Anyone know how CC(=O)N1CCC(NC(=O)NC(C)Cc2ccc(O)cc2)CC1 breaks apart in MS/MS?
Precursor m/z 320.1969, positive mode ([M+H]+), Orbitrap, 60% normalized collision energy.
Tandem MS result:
#Product m/z	rel_int (%)
55.0540	6.3
56.0492	11.5
72.0440	6.7
84.0804	100.0
107.0487	57.9
126.0909	26.2
127.0861	2.4
135.0800	7.1
